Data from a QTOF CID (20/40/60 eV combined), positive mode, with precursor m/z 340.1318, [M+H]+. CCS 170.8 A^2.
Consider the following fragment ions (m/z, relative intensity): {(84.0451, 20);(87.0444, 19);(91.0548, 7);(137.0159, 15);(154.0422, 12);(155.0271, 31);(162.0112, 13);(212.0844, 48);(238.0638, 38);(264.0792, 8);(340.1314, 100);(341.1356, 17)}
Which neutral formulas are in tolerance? C17H22ClNO4 (+2.3 ppm), C15H18F5NO2 (-3.7 ppm), C11H22F4NO4P (+6.7 ppm), C17H23Cl2N3 (-7.0 ppm); 59 CHNOPSFCl formulas within 10 ppm. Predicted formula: C17H22ClNO4. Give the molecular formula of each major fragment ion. 238.0638 C12H13ClNO2+, 212.0844 C11H15ClNO+, 162.0112 C9H5ClN+, 155.0271 C8H8ClO+, 154.0422 C8H9ClN+, 137.0159 C8H6Cl+, 87.0444 C4H7O2+, 84.0451 C4H6NO+. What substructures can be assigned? amide, benzene ring, morpholine, aryl chloride. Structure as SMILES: CC1COC(c2ccccc2Cl)CN1C(=O)CC1OCCCO1. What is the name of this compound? 1-[2-(2-chlorophenyl)-5-methylmorpholin-4-yl]-2-(1,3-dioxan-2-yl)ethan-1-one.
